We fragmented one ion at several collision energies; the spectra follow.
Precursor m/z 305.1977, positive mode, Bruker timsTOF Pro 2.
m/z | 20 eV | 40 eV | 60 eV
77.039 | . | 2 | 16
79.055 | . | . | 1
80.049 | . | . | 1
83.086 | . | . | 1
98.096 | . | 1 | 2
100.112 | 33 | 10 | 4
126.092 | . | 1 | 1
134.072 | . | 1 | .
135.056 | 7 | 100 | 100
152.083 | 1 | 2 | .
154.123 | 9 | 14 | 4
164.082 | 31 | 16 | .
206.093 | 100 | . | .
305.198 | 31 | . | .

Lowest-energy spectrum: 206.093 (C10H12N3O2+) on top. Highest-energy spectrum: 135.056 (C7H7N2O+) on top.
Which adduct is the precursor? [M+H]+. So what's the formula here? C16H24N4O2. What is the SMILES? CC1CCCCN1C(=O)CCNC(=O)c1cc(C2CC2)[nH]n1.
